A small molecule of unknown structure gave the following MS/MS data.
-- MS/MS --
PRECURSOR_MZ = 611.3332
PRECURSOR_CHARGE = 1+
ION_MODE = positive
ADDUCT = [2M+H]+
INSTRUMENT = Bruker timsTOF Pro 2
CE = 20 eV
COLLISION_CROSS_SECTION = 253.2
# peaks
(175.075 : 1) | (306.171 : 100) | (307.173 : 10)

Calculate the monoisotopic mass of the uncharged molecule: 305.1627
Molecular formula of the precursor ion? C34H47N2O8+
Top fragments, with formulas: 306.171 C17H24NO4+
Determine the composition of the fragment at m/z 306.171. C17H24NO4+
Top-ranked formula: C17H23NO4
What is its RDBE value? 7
What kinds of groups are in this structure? amide, alcohol, methoxy, benzene ring, pyrrolidine
Output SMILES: c1cc(C(=O)N2CC(OC)CC2CO)ccc1OCC1CC1
